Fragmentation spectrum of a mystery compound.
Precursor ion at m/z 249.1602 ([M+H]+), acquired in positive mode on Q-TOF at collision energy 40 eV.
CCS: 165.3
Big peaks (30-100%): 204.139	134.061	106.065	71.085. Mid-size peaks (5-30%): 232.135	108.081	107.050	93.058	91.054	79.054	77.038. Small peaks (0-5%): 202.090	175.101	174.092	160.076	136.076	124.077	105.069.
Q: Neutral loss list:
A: CH3NO (formamide (or NH3 + CO)) to 204.139
Q: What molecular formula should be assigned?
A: C14H20N2O2
Q: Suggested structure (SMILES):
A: CCC(C)(C)C(=O)Nc1ccc(C)c(C(N)=O)c1
